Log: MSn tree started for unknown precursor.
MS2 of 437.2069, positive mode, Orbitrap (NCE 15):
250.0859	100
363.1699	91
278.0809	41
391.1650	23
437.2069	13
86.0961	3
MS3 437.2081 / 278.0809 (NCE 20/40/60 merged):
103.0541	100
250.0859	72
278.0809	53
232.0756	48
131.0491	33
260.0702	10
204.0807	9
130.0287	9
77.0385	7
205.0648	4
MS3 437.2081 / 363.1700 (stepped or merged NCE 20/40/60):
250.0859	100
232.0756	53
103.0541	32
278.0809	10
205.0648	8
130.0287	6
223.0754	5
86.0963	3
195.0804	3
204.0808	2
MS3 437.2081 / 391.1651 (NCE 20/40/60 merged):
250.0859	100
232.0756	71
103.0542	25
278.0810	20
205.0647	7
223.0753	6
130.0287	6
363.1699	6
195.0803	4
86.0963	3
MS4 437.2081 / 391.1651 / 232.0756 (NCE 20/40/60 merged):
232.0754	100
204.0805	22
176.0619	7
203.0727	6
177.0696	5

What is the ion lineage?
C25H29N2O5+, minus C8H17NO2 gives C17H12NO3+
C25H29N2O5+, minus C3H6O2 gives C22H23N2O3+
C25H29N2O5+, minus C2H6O gives C23H23N2O4+, minus C7H13NO3 gives C16H10NO+
{"adduct": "[M+H]+", "formula": "C25H28N2O5", "smiles": "CCOC(=O)C(CC(C)C)NC(=O)C(Cc1ccccc1)N1C(=O)c2ccccc2C1=O"}
